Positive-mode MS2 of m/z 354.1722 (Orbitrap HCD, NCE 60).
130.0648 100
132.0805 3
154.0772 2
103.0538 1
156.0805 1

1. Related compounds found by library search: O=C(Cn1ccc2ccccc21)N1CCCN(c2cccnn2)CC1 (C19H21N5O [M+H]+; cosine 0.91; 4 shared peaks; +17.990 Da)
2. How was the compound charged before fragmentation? [M+H]+
3. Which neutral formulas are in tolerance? C19H20FN5O (-0.8 ppm), C22H19N5 (+2.5 ppm), C10H23N7O7 (-2.8 ppm), C16H21F2N5O2 (-4.0 ppm), C8H23ClF3N9O (-4.8 ppm); 22 CHNOPSFCl formulas within 5 ppm
4. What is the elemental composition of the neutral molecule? C19H20FN5O
5. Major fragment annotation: 132.0805 C9H10N+; 130.0648 C9H8N+
6. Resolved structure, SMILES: Cc1ncnc(N2CCN(C(=O)Cn3ccc4ccccc43)CC2)c1F
